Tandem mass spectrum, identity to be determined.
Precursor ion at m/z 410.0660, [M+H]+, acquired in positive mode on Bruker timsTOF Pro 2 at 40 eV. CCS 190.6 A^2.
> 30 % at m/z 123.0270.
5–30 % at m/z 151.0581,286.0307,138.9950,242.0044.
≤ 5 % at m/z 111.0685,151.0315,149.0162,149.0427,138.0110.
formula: C19H20ClNO3S2
groups: amide; thioether; benzene ring; aryl chloride
smiles: c1cc(SCCNC(=O)C2(S(=O)(=O)c3ccc(Cl)cc3)CC2)ccc1C
